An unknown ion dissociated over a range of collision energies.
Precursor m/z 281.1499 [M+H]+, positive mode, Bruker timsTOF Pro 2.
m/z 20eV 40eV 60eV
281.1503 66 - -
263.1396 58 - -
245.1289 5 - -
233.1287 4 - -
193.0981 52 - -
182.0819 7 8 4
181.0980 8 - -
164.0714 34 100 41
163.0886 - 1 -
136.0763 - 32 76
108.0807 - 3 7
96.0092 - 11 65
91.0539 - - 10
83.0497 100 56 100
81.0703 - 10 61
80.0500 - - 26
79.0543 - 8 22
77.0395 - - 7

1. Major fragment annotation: 263.1396 C14H19N2O3+; 193.0981 C10H13N2O2+; 164.0714 C9H10NO2+; 136.0763 C8H10NO+; 96.0092 C4H2NO2+; 83.0497 C5H7O+; 80.0500 C5H6N+
2. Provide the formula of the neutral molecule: C14H20N2O4
3. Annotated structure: O1CCC(O)(CNC(=O)c2coc(C3CCCC3)n2)C1
